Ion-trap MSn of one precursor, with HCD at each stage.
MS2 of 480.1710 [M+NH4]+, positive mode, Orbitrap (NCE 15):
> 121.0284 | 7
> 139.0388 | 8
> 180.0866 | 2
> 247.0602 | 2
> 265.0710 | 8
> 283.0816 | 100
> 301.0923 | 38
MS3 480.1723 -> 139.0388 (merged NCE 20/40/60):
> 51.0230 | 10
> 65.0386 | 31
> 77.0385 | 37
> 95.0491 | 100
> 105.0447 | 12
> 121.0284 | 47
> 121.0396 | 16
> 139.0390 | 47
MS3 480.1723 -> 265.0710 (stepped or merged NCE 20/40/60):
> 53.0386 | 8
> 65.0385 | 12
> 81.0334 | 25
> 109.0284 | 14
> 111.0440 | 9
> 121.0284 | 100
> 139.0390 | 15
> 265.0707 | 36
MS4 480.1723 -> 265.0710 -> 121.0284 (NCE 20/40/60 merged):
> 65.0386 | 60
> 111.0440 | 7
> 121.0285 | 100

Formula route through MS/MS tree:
C19H30NO13+ -(C12H23NO10)-> C7H7O3+
C19H30NO13+ -(C6H17NO7)-> C13H13O6+ -(C6H8O4)-> C7H5O2+
Q: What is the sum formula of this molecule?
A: C19H26O13
Q: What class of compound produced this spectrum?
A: Organic oxygen compounds > Organooxygen compounds > Carbohydrates and carbohydrate conjugates
Q: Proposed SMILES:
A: O=C(OCC1OC(OC2(CO)OC(CO)C(O)C2O)C(O)C(O)C1O)c1ccc(O)cc1
Q: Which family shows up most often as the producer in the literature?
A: Bignoniaceae
